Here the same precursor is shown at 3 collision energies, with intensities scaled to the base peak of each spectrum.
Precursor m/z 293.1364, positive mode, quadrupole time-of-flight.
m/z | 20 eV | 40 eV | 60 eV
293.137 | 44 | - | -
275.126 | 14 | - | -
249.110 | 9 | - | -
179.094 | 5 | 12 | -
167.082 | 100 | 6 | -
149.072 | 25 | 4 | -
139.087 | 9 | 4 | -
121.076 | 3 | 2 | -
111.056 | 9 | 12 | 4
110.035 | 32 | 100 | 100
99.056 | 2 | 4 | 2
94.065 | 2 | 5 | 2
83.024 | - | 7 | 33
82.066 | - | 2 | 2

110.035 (C4H4N3O+) becomes the base peak at high energy, while 167.082 (C8H11N2O2+) holds that role at low energy.
{"adduct": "[M+H]+", "fragments": "275.126 C12H15N6O2+, 179.094 C8H11N4O+, 167.082 C8H11N2O2+, 149.072 C8H9N2O+, 111.056 C5H7N2O+, 110.035 C4H4N3O+, 83.024 C3H3N2O+", "formula": "C12H16N6O3", "smiles": "c1c(OC2COCC2NC(=O)c2cnn(C)n2)cnn1C"}
